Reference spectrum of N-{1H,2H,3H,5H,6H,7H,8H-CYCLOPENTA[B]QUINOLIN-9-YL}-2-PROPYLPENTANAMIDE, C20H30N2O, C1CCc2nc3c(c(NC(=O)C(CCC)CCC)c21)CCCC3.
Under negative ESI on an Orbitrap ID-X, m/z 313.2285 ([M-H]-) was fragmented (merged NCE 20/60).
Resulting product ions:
tall (>30%) at m/z 313.2283 [C20H29N2O-]	187.1229.
